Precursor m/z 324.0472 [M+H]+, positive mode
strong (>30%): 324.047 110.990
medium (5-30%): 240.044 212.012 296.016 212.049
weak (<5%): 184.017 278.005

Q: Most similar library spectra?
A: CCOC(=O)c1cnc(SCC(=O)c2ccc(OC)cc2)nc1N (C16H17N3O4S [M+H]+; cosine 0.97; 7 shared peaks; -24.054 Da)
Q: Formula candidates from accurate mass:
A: C13H13N3O3S2 (+0.3 ppm), C21H9NOS (-1.7 ppm), C11H14ClNO8 (-2.7 ppm); 44 CHNOPSFCl formulas within 5 ppm
Q: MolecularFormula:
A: C13H13N3O3S2
Q: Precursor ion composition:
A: C13H14N3O3S2+
Q: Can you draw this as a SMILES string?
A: CCOC(=O)c1cnc(SCC(=O)c2cccs2)nc1N
Q: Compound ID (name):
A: ethyl 4-amino-2-{[2-oxo-2-(2-thienyl)ethyl]sulfanyl}-5-pyrimidinecarboxylate
Q: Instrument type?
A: Orbitrap ID-X
Q: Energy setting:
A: NCE 20%
